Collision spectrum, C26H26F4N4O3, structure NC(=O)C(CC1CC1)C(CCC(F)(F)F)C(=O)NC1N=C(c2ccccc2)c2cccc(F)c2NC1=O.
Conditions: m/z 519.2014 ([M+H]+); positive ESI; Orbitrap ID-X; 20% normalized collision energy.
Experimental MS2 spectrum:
253.078	999	C15H10FN2O+
270.104	282	C15H13FN3O+
502.175	38	C26H24F4N3O3+
